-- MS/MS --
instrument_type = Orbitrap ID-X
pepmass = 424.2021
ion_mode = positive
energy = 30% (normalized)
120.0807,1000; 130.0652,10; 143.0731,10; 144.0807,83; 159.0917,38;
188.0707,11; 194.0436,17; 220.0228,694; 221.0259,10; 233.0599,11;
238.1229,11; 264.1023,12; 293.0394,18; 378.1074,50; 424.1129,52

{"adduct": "[M+H]+", "neutral_mass": "423.1947", "candidate_formulas": "C18H27FN7O2P (+0.1 ppm), C27H25N3O2 (+0.3 ppm), C12H26F5N9S (-0.9 ppm), C11H25F4N9O4 (-4.1 ppm); 56 CHNOPSFCl formulas within 5 ppm", "formula": "C27H25N3O2", "fragments": "159.0917 C10H11N2+, 144.0807 C10H10N+, 120.0807 C8H10N+"}
